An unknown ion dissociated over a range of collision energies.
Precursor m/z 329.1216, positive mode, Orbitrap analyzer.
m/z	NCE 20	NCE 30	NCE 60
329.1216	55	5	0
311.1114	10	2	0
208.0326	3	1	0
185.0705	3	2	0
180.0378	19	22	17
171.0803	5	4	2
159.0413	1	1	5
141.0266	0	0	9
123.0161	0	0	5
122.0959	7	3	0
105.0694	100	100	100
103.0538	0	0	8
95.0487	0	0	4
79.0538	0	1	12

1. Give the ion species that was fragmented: [M+H]+
2. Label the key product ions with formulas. 180.0378 C5H5F3N3O+; 105.0694 C8H9+; 79.0538 C6H7+
3. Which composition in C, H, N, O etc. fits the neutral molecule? C14H15F3N4O2
4. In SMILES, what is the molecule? c1(C(F)(F)F)nn(CC(=O)NCCc2ccccc2)c(=O)n1C
